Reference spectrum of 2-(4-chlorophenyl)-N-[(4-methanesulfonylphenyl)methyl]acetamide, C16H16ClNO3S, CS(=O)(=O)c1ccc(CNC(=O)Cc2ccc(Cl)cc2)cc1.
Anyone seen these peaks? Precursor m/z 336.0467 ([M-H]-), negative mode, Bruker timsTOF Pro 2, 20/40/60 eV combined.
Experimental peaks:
major at m/z 125.016 [C7H6Cl-],210.023 [C9H8NO3S-],336.047 [C16H15ClNO3S-].
moderate at m/z 155.017 [C7H7O2S-].
